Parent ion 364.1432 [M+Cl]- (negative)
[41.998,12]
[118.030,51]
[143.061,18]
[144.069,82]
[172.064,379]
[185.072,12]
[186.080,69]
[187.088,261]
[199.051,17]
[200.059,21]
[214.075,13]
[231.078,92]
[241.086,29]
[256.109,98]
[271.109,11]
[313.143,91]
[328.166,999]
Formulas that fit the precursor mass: C18H23N3O3 (-0.4 ppm), C10H25ClFN7O2 (-1.3 ppm), C13H24ClN7O (+2.2 ppm); 17 CHNOPSFCl formulas within 5 ppm. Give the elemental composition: C18H23N3O3. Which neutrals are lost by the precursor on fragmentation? ClH (hydrogen chloride) to 328.166. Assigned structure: COc1cccc(-c2nc(C(=O)N3CCOCC3(C)C)c(C)[nH]2)c1. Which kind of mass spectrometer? Orbitrap ID-X, MSn scans merged into one pseudo-MS2. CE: merged NCE 15/20/40/60.
